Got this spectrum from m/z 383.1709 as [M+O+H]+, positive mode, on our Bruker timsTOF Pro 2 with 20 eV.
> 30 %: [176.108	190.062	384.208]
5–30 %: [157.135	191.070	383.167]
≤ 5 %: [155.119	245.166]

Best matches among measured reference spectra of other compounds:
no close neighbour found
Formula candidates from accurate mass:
C20H22N4O3 (-1.3 ppm), C16H30O7S (-6.9 ppm), C16H28ClFN2O4 (-9.4 ppm); 67 CHNOPSFCl formulas within 10 ppm
Which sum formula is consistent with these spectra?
C20H22N4O3
Annotated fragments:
190.062 C9H8N3O2+, 176.108 C11H14NO+
rdbe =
12
Canonical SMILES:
COc1ccc(C2CCCN2C(=O)c2cnc3c(cnn3C)c2OC)cc1
Which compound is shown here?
1-{4-methoxy-1-methyl-1H-pyrazolo[3,4-b]pyridine-5-carbonyl}-2-(4-methoxyphenyl)pyrrolidine
